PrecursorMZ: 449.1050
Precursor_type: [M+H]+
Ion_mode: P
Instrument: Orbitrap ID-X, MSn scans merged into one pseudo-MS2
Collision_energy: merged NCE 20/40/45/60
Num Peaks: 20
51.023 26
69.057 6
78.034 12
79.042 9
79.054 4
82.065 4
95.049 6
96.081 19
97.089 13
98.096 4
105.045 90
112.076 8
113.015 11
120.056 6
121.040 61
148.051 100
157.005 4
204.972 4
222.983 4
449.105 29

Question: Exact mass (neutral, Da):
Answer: 448.0972
Question: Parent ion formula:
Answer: C20H22ClN4O4S+
Question: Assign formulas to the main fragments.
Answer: 148.051 C7H6N3O+; 113.015 C6H6Cl+; 97.089 C6H11N+; 96.081 C6H10N+; 78.034 C5H4N+
Question: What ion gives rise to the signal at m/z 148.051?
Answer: C7H6N3O+
Question: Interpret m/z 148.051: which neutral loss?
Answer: C13H16ClNO3S
Question: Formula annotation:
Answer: C20H21ClN4O4S
Question: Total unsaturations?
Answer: 12
Question: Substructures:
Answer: methoxy, sulfonamide, benzene ring, pyridine, aryl chloride
Question: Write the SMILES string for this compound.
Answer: COc1ccc(Cl)cc1S(=O)(=O)NC1(c2nc(-c3ccncc3)no2)CCCCC1
